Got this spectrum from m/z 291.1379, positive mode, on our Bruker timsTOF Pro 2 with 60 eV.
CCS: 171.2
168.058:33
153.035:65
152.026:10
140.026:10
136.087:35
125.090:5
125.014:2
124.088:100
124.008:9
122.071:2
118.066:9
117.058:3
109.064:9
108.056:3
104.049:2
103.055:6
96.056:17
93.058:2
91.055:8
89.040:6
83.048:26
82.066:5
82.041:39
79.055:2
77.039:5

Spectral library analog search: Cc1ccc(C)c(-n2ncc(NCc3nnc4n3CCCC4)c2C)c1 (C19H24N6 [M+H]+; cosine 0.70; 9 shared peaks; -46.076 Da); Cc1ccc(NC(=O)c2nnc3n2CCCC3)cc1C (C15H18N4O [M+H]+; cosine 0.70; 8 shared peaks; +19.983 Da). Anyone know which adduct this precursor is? [M+H]+. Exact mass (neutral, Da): 290.1298. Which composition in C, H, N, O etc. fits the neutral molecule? C15H19ClN4. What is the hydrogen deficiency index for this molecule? 8. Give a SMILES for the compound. CCc1ccc(NCc2nnc3n2CCCC3)cc1Cl. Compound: 3-chloro-4-ethyl-N-({5H,6H,7H,8H-[1,2,4]triazolo[4,3-a]pyridin-3-yl}methyl)aniline.
